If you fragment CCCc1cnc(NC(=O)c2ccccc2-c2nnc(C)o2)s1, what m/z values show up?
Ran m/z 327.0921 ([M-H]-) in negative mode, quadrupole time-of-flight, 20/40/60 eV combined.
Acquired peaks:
83.991	3
102.035	6
111.002	16
139.034	4
140.041	27
145.041	18
170.036	7
270.070	3
285.081	100
327.091	12
Collision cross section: 179.2
